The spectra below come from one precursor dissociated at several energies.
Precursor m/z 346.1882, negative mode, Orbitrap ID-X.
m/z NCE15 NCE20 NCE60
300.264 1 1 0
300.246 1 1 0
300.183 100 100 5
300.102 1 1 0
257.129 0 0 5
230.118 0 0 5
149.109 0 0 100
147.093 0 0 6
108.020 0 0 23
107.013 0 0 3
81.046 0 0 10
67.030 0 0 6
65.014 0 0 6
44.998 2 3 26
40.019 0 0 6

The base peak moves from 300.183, C16H22N5O-, at the lowest energy to 149.109, C9H13N2-, at the highest.
{"adduct": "[M+HCOO]-", "formula": "C16H23N5O", "smiles": "n1[nH]c(C2CCCCC2)cc1C(=O)Nc1cnn(C(C)C)c1"}
